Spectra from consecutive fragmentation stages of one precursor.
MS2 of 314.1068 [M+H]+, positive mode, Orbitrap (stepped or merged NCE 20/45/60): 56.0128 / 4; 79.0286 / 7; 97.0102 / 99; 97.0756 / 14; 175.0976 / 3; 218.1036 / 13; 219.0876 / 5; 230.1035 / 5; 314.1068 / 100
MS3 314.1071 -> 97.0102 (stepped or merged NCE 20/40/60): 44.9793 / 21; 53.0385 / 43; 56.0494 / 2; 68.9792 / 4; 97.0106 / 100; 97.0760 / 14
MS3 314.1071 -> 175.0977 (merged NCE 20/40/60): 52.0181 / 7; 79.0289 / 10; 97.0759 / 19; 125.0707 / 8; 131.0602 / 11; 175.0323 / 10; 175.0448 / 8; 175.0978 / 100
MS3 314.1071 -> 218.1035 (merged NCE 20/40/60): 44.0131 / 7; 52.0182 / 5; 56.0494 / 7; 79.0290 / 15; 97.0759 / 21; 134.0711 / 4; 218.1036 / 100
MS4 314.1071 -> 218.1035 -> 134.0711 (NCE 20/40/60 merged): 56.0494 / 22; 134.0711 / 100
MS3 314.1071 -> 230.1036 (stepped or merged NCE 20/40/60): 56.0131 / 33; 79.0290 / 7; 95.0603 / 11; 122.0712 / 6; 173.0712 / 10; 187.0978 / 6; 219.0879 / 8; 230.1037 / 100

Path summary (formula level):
C15H16N5OS+ -(C10H11N5O)-> C5H5S+
C15H16N5OS+ -(C6H5NOS)-> C9H11N4+
C15H16N5OS+ -(C5H4S)-> C10H12N5O+
C15H16N5OS+ -(C4H4S)-> C11H12N5O+
Q: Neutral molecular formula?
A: C15H15N5OS
Q: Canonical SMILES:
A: Cc1cc(C)n(-c2ccc(C(=O)NCc3cccs3)nn2)n1
